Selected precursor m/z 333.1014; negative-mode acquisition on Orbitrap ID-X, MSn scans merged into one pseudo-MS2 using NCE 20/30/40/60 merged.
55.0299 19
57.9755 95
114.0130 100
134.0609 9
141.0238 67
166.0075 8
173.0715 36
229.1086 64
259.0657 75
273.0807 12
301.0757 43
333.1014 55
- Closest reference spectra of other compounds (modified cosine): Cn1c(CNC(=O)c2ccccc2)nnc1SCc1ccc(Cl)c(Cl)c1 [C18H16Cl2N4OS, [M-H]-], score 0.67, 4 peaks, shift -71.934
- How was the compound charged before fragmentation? [M-H]-
- Formula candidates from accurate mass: C12H16F2N4O5 (-0.6 ppm), C16H19N2O4P (+1.3 ppm), C10H25Cl2N4O2P (-1.6 ppm), C15H18N4O3S (-3.8 ppm); 37 CHNOPSFCl formulas within 5 ppm
- Write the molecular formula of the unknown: C15H18N4O3S
- Give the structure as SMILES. N(Cc1nnc(SCC(=O)OC)n1C)C(=O)c1cccc(C)c1
